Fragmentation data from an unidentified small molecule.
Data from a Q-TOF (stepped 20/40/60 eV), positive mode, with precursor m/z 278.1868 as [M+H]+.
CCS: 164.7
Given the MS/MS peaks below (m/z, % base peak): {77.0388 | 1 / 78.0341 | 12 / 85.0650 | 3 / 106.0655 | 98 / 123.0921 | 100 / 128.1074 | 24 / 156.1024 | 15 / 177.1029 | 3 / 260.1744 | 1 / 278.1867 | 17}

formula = C15H23N3O2
groups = amide; pyridine
smiles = CC(NC(=O)C(C)(C)C)C(=O)NC(C)c1ccccn1
name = 2-(2,2-dimethylpropanamido)-N-[1-(pyridin-2-yl)ethyl]propanamide
